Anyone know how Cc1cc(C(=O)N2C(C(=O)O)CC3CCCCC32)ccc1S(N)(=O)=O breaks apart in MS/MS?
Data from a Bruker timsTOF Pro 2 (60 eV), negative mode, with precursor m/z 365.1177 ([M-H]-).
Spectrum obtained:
79.982|1.000
170.028|0.458
154.010|0.141
255.150|0.121
241.134|0.054
78.974|0.046
160.077|0.042
144.081|0.038
257.166|0.037
61.971|0.035
242.154|0.034
208.044|0.033
227.156|0.030
173.071|0.028
106.066|0.027
90.048|0.021
134.061|0.020
Ion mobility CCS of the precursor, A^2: 180.0
